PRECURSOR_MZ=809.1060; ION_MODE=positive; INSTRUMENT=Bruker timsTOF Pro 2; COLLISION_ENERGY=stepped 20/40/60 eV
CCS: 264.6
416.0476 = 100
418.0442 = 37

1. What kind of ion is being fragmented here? [2M+Na]+
2. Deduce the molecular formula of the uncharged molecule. C19H14ClF2NO4
